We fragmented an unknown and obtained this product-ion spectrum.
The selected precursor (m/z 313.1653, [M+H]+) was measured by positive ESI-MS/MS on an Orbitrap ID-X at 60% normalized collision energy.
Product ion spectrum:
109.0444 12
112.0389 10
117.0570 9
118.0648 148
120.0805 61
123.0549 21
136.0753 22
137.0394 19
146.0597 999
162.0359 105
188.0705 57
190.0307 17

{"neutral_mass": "312.1586", "precursor_ion": "C17H21N4O2+", "fragments": "188.0705 C11H10NO2+, 146.0597 C9H8NO+, 120.0805 C8H10N+, 118.0648 C8H8N+", "formula": "C17H20N4O2", "smiles": "CCc1nn(C)cc1NC(=O)c1ccc2c(c1)CCN2C(C)=O"}
